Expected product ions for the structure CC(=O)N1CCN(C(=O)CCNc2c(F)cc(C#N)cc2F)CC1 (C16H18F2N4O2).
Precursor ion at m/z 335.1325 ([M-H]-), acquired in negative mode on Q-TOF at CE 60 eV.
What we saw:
mz[72.0462]=262 (C3H6NO-)
mz[84.0462]=99 (C4H6NO-)
mz[113.0142]=221 (C7HN2-)
mz[125.0724]=285 (C6H9N2O-)
mz[127.0881]=767 (C6H11N2O-)
mz[133.0195]=270 (C7H2FN2-)
mz[133.0233]=116
mz[153.0275]=1000 (C7H3F2N2-)
CCS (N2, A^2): 176.4
